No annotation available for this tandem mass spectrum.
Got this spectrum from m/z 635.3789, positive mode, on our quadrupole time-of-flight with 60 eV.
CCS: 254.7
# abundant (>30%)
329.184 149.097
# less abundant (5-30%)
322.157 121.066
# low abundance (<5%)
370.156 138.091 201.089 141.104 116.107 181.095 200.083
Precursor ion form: [2M+Na]+
State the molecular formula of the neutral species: C17H26N2O3
Substructures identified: alcohol; urea; benzene ring
Putative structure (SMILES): CCOc1ccc(C(C)NC(=O)NCC2CCCC2O)cc1
Known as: 1-[1-(4-ethoxyphenyl)ethyl]-3-[(2-hydroxycyclopentyl)methyl]urea
